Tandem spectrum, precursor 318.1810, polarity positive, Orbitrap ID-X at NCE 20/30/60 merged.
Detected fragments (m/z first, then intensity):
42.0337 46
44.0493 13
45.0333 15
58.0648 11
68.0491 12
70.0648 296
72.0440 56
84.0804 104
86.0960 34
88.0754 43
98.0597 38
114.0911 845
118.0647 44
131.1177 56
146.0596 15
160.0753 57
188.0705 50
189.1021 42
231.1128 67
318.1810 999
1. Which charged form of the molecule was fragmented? [M+H]+
2. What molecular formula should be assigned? C17H23N3O3
3. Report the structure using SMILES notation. Cc1ccc(N2C(=O)CC(NCCN3CCOCC3)C2=O)cc1
